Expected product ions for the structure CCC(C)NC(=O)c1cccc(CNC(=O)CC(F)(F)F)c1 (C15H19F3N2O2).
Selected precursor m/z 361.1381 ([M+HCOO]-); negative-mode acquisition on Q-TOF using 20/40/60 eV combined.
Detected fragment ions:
strong (>30%): 231.114 295.126 315.133
medium (5-30%): 203.119
weak (<5%): 104.051 132.046 275.120
